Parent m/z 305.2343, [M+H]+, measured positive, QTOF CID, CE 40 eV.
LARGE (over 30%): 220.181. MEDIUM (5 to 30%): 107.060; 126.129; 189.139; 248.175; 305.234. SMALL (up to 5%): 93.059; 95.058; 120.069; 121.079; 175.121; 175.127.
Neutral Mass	304.2263
Precursor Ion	C17H29N4O+
Fragments	248.175 C14H22N3O+; 220.181 C13H22N3+; 189.139 C12H17N2+; 126.129 C8H16N+; 107.060 C6H7N2+
Formula	C17H28N4O
Rdbe	6
Groups	amide; primary amine; aniline nitrogen; pyridine; piperidine
Smiles	CCC(N)C(=O)N(C)CCC1CCN(c2ccncc2)CC1
